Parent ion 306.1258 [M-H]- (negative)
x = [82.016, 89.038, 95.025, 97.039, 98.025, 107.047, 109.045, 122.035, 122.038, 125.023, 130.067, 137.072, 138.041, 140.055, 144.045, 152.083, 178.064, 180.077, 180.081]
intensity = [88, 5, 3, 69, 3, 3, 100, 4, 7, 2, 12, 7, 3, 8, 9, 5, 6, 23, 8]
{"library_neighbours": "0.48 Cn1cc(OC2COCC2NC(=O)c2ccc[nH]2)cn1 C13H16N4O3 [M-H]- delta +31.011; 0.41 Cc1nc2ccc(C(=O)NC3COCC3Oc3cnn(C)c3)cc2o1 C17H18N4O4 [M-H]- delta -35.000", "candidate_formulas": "C15H18FN3O3 (-0.5 ppm), C16H22NO3P (-2.1 ppm), C17H22ClNO2 (-2.7 ppm), C10H21N5O4S (+5.4 ppm), C14H23ClFNO3 (-6.4 ppm); 32 CHNOPSFCl formulas within 10 ppm", "formula": "C15H18FN3O3", "name": "N-{2-[(2-fluorophenyl)methyl]-1-hydroxypropan-2-yl}-5-hydroxy-1-methyl-1H-pyrazole-3-carboxamide", "smiles": "Cn1nc(C(=O)NC(C)(CO)Cc2ccccc2F)cc1O", "instrument": "Bruker timsTOF Pro 2", "collision_energy": "60 eV", "ccs": "183.5"}
